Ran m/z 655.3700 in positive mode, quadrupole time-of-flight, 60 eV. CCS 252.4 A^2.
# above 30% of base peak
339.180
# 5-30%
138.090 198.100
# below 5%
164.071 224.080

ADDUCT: [2M+Na]+
PRECURSOR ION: C34H48N8NaO4+
FRAGMENTS: 339.180 C17H24N4NaO2+, 198.100 C10H13N3Na+, 138.090 C6H13NNaO+
FORMULA: C17H24N4O2
SMILES: Cn1nc(CCNC(=O)NCCC2(O)CCC2)c2ccccc21
